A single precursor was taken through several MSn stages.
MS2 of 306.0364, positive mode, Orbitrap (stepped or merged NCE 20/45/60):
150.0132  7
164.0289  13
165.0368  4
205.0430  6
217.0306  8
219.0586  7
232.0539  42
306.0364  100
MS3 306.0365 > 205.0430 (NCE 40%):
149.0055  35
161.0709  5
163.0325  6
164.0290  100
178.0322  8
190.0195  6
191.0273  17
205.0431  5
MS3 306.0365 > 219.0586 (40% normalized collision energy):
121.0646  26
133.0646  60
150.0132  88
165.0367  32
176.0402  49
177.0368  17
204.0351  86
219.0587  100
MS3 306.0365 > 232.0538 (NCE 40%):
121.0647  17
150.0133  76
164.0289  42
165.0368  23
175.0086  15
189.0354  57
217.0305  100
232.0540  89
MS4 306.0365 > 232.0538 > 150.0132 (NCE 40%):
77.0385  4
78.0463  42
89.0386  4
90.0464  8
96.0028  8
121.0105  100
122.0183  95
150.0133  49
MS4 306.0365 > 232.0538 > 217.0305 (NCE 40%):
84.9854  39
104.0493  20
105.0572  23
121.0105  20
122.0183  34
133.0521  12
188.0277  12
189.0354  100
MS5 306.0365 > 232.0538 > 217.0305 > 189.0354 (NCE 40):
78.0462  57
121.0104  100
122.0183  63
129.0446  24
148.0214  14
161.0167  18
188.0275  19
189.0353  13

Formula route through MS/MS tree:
C13H12N3O2S2+ -(C3H3NOS)-> C10H9N2OS+
C13H12N3O2S2+ -(C2HNOS)-> C11H11N2OS+
C13H12N3O2S2+ -(C2H2OS)-> C11H10N3OS+ -(CH3)-> C10H7N3OS+ -(CO)-> C9H7N3S+
Question: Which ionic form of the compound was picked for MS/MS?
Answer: [M+H]+
Question: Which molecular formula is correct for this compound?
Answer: C13H11N3O2S2
Question: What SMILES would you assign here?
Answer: O(C)c1ccc(-c2csc(N3C(=O)CNC3=S)n2)cc1
